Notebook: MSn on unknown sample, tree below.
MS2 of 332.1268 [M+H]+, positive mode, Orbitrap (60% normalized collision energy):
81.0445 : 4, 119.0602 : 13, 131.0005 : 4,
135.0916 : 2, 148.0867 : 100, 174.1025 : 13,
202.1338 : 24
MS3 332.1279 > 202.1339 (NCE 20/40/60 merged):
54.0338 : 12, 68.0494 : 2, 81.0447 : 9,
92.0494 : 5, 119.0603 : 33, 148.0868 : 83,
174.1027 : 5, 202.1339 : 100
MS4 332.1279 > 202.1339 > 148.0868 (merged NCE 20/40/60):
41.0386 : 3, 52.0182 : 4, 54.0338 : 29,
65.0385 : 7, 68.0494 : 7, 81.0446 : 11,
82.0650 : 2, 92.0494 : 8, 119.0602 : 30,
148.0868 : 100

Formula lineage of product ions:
C16H19ClN5O+ -(C4H3ClN2O)-> C12H16N3+ -(C4H6)-> C8H10N3+
FORMULA	C16H18ClN5O
SMILES	Clc1cnc(OC2CCN(c3ccnc(C4CC4)n3)CC2)nc1
